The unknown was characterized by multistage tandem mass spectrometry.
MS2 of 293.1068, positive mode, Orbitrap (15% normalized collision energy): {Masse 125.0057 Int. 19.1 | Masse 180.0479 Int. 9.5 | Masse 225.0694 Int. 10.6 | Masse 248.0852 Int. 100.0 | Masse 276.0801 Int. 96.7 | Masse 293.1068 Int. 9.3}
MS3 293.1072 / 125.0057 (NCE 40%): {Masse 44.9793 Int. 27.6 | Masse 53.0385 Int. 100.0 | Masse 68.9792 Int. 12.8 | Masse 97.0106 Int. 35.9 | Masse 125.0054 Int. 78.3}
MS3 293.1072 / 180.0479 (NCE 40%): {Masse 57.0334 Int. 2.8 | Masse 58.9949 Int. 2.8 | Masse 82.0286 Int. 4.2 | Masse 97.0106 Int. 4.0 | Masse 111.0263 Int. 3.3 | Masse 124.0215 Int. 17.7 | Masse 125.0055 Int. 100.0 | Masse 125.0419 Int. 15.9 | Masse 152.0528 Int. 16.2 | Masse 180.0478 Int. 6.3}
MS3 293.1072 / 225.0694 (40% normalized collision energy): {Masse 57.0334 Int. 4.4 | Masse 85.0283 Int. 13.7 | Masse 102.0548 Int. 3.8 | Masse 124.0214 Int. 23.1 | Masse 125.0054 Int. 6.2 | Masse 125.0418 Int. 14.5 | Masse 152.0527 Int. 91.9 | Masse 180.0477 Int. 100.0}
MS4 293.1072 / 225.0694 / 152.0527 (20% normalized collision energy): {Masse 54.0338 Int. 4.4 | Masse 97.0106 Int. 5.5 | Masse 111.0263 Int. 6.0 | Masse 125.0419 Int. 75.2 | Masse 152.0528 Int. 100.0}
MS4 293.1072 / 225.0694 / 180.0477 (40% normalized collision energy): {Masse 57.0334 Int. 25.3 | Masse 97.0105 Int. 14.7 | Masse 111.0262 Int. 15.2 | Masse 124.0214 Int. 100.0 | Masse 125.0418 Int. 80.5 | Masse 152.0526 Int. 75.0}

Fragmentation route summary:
C13H17N4O2S+, minus C7H12N4O gives C6H5OS+
C13H17N4O2S+, minus C4H7N3O gives C9H10NOS+
C13H17N4O2S+, minus C3H4N2 gives C10H13N2O2S+, minus C2H3NO2 gives C8H10NS+
C13H17N4O2S+, minus C3H4N2 gives C10H13N2O2S+, minus CH3NO gives C9H10NOS+
Ionization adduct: [M+H]+
Which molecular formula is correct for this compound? C13H16N4O2S
Give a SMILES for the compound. O=C(N)C(C)(Cn1cccn1)NC(=O)c1cc(C)cs1
